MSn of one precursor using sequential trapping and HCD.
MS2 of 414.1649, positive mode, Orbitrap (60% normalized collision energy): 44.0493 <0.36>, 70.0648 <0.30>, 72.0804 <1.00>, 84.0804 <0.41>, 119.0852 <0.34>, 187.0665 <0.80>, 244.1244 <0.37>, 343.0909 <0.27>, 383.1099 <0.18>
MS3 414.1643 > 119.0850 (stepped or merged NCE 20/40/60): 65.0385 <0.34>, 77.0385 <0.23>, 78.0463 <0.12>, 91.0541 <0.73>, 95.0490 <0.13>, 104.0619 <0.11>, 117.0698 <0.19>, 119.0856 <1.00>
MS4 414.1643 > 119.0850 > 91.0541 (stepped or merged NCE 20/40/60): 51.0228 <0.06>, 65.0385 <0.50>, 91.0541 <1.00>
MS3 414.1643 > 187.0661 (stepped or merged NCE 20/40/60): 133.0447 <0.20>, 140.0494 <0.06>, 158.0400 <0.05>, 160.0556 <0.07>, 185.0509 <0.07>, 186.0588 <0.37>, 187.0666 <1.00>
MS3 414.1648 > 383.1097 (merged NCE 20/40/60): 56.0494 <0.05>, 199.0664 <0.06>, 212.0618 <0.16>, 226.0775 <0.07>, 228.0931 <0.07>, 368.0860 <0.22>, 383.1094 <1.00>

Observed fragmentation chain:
C22H25FN3O2S+ -(C11H17NO2S)-> C11H8FN2+
C22H25FN3O2S+ -(C2H7)-> C20H18FN3O2S+
Which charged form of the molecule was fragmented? [M+H]+
Which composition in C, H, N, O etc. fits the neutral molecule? C22H24FN3O2S
Top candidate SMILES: c1(S(=O)(=O)c2cnc3ccc(F)cc3c2N2CCN(CC)CC2)ccc(C)cc1
